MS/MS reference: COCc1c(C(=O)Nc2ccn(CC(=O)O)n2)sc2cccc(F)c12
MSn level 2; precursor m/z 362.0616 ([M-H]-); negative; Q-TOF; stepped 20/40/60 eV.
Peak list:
MAJOR (30-100%)	122.0365 [C5H4N3O-] / 165.0184 [C9H6FS-] / 195.0290 [C10H8FOS-] / 238.0341 [C11H9FNO2S-] / 266.0390 [C14H8N3OS-] / 286.0457 [C14H9FN3OS-] / 318.0721 [C15H13FN3O2S-] / 362.0617 [C16H13FN3O4S-]
MODERATE (5-30%)	94.0416 [C4H4N3-] / 145.0119 [C9H5S-] / 151.0027 [C8H4FS-] / 164.0096 / 177.0179 [C10H6FS-] / 190.9972 [C10H4FOS-] / 206.0075 / 263.0294
Ion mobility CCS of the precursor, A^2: 192.6
